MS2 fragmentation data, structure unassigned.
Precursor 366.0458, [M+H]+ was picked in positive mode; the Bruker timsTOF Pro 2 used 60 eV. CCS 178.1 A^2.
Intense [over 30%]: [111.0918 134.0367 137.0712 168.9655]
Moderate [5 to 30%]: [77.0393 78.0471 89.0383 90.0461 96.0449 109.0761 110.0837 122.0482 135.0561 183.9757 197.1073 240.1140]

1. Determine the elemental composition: C15H16BrN3O3
2. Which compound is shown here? 2-(2-bromophenyl)-2-[(1,3,5-trimethyl-1H-pyrazol-4-yl)formamido]acetic acid
3. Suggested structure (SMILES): Cc1nn(C)c(C)c1C(=O)NC(C(=O)O)c1ccccc1Br
